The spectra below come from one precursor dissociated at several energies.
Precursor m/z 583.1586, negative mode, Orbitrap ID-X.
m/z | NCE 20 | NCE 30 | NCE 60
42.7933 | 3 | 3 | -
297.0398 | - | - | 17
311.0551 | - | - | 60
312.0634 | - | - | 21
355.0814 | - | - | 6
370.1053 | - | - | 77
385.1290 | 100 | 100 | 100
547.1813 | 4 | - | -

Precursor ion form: [M+Cl]-. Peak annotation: 385.1290 C21H21O7-, 370.1053 C20H18O7-, 312.0634 C17H12O6-, 311.0551 C17H11O6-, 297.0398 C16H9O6-. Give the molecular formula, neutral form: C27H32O12. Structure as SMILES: COc1ccc(-c2oc3c(CCC(C)(C)O)c(OC4OC(CO)C(O)C(O)C4O)cc(O)c3c(=O)c2O)cc1. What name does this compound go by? Maohuoside A.
